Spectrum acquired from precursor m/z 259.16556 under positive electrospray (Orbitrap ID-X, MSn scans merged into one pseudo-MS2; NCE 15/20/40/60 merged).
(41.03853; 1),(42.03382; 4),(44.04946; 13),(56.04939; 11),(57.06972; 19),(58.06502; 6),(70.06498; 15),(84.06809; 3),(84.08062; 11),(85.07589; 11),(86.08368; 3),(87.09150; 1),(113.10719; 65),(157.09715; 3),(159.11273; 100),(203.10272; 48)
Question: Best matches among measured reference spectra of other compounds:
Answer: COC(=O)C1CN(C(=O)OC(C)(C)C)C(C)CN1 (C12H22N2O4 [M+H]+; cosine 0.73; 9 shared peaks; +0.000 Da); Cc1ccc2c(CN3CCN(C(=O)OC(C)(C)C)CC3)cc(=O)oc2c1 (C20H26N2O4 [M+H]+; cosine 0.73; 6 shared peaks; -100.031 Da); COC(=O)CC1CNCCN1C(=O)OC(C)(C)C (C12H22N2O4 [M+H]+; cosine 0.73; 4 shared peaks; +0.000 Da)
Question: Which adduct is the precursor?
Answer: [M+H]+
Question: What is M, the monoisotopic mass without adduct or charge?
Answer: 258.1580
Question: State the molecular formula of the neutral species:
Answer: C12H22N2O4
Question: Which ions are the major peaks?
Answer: 203.10272 C8H15N2O4+, 159.11273 C7H15N2O2+, 113.10719 C6H13N2+
Question: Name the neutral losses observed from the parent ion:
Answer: C4H8 (butene) to 203.10272; C5H8O2 (a Boc group, as isobutene + CO2) to 159.11273
Question: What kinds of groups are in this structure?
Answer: carboxylic acid, tertiary amine, carbamate, piperazine
Question: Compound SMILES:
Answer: CC(C(=O)O)N1CCN(C(=O)OC(C)(C)C)CC1
